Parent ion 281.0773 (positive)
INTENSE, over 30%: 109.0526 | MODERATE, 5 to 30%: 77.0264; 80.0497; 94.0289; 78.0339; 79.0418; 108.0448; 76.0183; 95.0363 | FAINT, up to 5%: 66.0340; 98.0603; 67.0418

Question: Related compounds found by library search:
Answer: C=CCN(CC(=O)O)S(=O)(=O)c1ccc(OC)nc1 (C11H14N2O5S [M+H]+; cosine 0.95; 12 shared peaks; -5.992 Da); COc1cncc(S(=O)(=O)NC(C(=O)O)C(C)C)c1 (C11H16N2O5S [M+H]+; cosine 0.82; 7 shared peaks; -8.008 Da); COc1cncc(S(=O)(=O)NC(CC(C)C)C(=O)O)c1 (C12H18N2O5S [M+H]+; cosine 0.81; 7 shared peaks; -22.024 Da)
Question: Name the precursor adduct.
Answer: [M+H]+
Question: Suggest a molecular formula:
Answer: C10H14F2N2O3S
Question: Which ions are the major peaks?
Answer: 109.0526 C6H7NO+; 94.0289 C5H4NO+; 80.0497 C5H6N+; 78.0339 C5H4N+; 77.0264 C5H3N+
Question: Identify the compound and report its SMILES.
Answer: CCN(CC(F)F)S(=O)(=O)c1ccc(OC)nc1
Question: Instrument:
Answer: Bruker timsTOF Pro 2
Question: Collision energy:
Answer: 60 eV
Question: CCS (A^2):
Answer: 154.4
